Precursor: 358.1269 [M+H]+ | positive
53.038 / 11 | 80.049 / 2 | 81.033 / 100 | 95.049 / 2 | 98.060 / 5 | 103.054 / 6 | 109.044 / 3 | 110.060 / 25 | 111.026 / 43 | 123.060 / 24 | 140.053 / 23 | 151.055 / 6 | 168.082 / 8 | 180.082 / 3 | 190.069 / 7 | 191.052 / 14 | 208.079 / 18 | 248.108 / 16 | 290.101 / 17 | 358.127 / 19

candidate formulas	C20H20FNO2S (-0.7 ppm), C14H28ClNO3S2 (-0.8 ppm), C15H21ClFN5S (+1.7 ppm), C14H23Cl2F2N3O (+2.8 ppm), C14H26Cl2FN3S (-3.4 ppm); 38 CHNOPSFCl formulas within 5 ppm
formula	C20H20FNO2S
precursor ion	C20H21FNO2S+
rdbe	11
smiles	c1ccc(CCC(=O)N(CCc2cccs2)Cc2ccoc2)c(F)c1
instrument	Orbitrap ID-X
collision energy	merged NCE 20/30/60
